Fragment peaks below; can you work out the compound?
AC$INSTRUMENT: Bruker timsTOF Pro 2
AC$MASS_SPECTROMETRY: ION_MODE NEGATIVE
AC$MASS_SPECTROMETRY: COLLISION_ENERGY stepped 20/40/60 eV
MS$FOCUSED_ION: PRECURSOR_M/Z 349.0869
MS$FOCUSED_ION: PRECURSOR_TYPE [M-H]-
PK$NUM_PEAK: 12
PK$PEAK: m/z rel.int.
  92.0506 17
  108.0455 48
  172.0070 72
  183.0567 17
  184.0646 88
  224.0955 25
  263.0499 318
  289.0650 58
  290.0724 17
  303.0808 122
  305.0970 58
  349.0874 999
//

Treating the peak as [M-H]- leaves a neutral of 349.0869 + 1.0073 = 350.0942 Da.
114 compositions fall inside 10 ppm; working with C16H18N2O5S (+1.5 ppm; RDBE 9).
Assign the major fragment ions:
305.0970 C15H17N2O3S-, loss of carbon dioxide (CO2)
303.0808 C15H15N2O3S-, loss of formic acid (or H2O + CO) (CH2O2)
289.0650 C14H13N2O3S-, loss of C2H4O2
263.0499 C12H11N2O3S-, loss of C4H6O2
172.0070 C6H6NO3S-, loss of C10H11NO2
108.0455 C6H6NO-, loss of C10H11NO4S
Product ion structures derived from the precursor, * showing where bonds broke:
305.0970 *C(C)(C)c1ccc(NS(=O)(=O)c2ccc(OC)nc2)cc1
303.0808 *C(C)(C)c1ccc(NS(=O)(=O)c2ccc(OC)nc2)cc1
263.0499 *c1ccc(NS(=O)(=O)c2ccc(OC)nc2)cc1
172.0070 *S(=O)(=O)c1ccc(OC)nc1
We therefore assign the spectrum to COc1ccc(S(=O)(=O)Nc2ccc(C(C)(C)C(=O)O)cc2)cn1, a compound of formula C16H18N2O5S.
